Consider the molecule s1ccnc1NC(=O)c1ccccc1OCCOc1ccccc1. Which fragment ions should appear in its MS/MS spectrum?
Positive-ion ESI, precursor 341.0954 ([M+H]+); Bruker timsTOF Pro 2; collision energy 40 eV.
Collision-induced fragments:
intense [>30%] at m/z 119.0495 95.0494 91.0544.
moderate [5-30%] at m/z 147.0448 121.0652 121.0287 107.0492 93.0701 77.0387.
faint [<5%] at m/z 123.0442 103.0546 79.0537.
